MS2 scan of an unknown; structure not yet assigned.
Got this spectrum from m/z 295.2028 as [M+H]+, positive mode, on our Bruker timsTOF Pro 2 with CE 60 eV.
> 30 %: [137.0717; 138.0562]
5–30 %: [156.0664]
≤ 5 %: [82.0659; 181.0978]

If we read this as [M+H]+, the neutral should be 295.2028 - 1.0073 = 294.1955 Da.
My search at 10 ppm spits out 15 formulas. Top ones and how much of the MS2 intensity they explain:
C13H27FN2O4 +0.1 ppm, 99%
C14H31O4P -1.6 ppm, 33%
C9H26N8OS +1.7 ppm, 69%
C16H26N2O3 +4.0 ppm, 100%
C11H27ClN6O +6.9 ppm, 68%
best_formula=C16H26N2O3 ppm_error=+4.0 rdbe=5
Here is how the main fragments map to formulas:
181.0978 C9H13N2O2+, loss of C7H14O
138.0562 C7H8NO2+, loss of C9H19NO
137.0717 C7H9N2O+, loss of C9H18O2
Which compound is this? 7-tert-butyl-4-[5-(propan-2-yl)-1,2-oxazole-3-carbonyl]-1,4-oxazepane, C16H26N2O3, SMILES CC(C)c1cc(C(=O)N2CCOC(C(C)(C)C)CC2)no1.
